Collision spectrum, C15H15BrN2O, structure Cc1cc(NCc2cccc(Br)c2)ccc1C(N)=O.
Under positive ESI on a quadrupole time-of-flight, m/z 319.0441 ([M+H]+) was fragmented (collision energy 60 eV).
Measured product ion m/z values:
"89.0391","27"  "90.0471","45"  "106.0663","4"  "120.0818","2"  "168.9657","100"
